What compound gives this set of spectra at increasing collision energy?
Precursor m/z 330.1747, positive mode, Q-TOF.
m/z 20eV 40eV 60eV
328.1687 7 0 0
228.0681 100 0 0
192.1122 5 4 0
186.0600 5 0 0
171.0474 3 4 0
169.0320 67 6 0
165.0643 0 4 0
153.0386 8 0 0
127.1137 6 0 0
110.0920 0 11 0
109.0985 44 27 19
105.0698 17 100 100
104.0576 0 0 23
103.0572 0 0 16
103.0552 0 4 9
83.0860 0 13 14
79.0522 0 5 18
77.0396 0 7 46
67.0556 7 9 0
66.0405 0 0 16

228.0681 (C10H14NO3S+) rules the low-energy spectrum, and 105.0698 (C8H9+) rules the high-energy one.
Q: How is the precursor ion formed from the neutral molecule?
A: [M+H]+
Q: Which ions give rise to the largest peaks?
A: 228.0681 C10H14NO3S+, 169.0320 C8H9O2S+, 105.0698 C8H9+, 83.0860 C6H11+, 77.0396 C6H5+
Q: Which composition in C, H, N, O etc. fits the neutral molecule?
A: C16H27NO4S
Q: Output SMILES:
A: Cc1ccc(C)c(S(=O)(=O)NC(CO)CC(O)C(C)(C)C)c1
Q: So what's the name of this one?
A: N-(1,4-dihydroxy-5,5-dimethylhexan-2-yl)-2,5-dimethylbenzene-1-sulfonamide
